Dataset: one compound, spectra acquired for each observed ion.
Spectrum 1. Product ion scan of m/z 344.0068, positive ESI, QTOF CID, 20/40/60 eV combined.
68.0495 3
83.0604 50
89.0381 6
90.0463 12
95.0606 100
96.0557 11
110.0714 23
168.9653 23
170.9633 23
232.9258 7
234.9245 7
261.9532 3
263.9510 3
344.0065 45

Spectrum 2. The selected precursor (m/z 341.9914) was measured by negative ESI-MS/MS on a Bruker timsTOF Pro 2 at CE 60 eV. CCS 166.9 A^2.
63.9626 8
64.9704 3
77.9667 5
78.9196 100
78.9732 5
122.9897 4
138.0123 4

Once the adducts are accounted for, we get 342.9995 from 344.0068 as [M+H]+, 342.9987 from 341.9914 as [M-H]-.
{"formula": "C12H14BrN3O2S", "fragments": "from the [M-H]- precursor, 138.0123 C5H4N3S-; 78.9732 HNO2S-; 78.9196 Br-; 77.9667 NO2S-; 63.9626 O2S-", "smiles": "Cc1c(Br)cccc1S(=O)(=O)NCc1cnn(C)c1"}
